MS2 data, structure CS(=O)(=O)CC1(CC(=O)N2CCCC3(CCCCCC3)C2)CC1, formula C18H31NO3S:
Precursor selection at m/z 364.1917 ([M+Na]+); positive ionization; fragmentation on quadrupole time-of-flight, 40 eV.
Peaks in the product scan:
(67.055 : 3)
(83.086 : 2)
(91.054 : 2)
(98.060 : 5)
(107.051 : 4)
(109.102 : 13)
(152.145 : 3)
(177.130 : 6)
(187.134 : 4)
(194.154 : 54)
(195.163 : 4)
(262.215 : 21)
(262.227 : 5)
(364.193 : 100)
CCS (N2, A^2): 247.4
